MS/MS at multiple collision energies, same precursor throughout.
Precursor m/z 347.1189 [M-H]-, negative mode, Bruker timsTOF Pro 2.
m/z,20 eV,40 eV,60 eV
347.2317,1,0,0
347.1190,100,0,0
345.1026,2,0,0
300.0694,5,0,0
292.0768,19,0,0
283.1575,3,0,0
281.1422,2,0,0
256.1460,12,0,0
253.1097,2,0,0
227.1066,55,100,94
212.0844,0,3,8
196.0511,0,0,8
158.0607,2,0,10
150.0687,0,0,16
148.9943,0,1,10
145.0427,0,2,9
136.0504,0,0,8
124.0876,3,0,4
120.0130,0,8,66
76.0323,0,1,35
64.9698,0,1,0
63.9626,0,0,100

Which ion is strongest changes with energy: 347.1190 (C16H19N4O3S-) at the low end, 63.9626 (O2S-) at the high end.
{"fragments": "292.0768 C13H14N3O3S-, 150.0687 C7H8N3O-, 120.0130 C3H6NO2S-, 76.0323 C6H4-, 63.9626 O2S-", "formula": "C16H20N4O3S", "smiles": "Cc1nn(C)c(NC(=O)c2cccc(S(=O)(=O)NC3CC3)c2)c1C"}
